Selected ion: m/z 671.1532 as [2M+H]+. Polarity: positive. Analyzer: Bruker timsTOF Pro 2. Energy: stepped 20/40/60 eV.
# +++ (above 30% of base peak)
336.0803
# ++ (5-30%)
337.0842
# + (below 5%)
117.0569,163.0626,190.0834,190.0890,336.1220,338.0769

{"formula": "C17H15ClFNO3", "smiles": "O=C1CCc2ccc(OCCOc3ccc(F)cc3Cl)cc2N1"}
